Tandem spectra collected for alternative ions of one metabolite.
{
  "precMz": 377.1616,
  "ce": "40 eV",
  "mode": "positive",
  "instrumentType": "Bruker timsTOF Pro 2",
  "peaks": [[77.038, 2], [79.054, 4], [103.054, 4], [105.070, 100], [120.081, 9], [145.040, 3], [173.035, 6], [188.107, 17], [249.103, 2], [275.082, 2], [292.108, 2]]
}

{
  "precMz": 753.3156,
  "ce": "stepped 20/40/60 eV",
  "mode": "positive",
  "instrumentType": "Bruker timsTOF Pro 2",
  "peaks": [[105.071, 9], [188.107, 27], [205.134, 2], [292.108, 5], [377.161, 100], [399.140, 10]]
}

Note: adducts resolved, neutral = 376.1543 from 377.1616 as [M+H]+, 376.1542 from 753.3156 as [2M+H]+.
Candidate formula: C21H20N4O3. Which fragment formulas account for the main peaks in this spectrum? from the [M+H]+ precursor, 188.107 C12H14NO+; 173.035 C9H5N2O2+; 120.081 C8H10N+; 105.070 C8H9+; 79.054 C6H7+. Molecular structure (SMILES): O=C(NCc1cccc(CN2CCCC2=O)c1)c1n[nH]c2ccccc2c1=O. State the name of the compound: 4-oxo-N-({3-[(2-oxopyrrolidin-1-yl)methyl]phenyl}methyl)-1,4-dihydrocinnoline-3-carboxamide.
